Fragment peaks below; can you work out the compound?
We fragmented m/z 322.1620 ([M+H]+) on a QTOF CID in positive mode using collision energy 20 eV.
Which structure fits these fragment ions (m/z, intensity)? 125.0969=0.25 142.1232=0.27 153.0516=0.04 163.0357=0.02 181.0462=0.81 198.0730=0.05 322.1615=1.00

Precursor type [M+H]+; M(neutral) = 322.1620 - 1.0073 = 321.1547 Da.
Of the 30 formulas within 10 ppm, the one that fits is C18H21F2NO2 (+2.1 ppm, RDBE 8).
Interpreting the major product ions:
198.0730 C10H10F2NO+, loss of C8H12O
181.0462 C10H7F2O+, loss of C8H15NO
153.0516 C9H7F2+, loss of C9H15NO2
142.1232 C8H16NO+, loss of C10H6F2O
125.0969 C8H13O+, loss of C10H9F2NO
Which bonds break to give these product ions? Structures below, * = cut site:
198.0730 *NC(=O)C1CC1c1ccc(F)cc1F
181.0462 *C(=O)C1CC1c1ccc(F)cc1F
153.0516 *C1CC1c1ccc(F)cc1F
142.1232 *NC1C2CCOC2C1(C)C
The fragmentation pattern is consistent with C1(C)(C)C(NC(=O)C2CC2c2ccc(F)cc2F)C2CCOC21, formula C18H21F2NO2.
Stereo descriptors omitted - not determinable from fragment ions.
